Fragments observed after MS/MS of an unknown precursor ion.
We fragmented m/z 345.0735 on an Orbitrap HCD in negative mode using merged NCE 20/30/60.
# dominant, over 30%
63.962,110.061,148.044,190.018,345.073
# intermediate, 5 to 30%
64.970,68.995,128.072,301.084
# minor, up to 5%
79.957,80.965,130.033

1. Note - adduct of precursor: [M-H]-
2. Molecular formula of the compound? C11H17F3N2O5S
3. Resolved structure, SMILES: O=C(O)C1CCCN(S(=O)(=O)N2CCC(O)(C(F)(F)F)C2)C1
